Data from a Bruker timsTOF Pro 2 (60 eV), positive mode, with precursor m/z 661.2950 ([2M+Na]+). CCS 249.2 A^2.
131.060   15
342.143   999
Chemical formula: C16H21N3O4
Which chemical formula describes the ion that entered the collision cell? C32H42N6NaO8+
Functional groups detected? amide; pyrrolidine
Canonical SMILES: O=C(c1nc(C2CC2)oc1C)N1CC2COCCC2(C(N)=O)C1
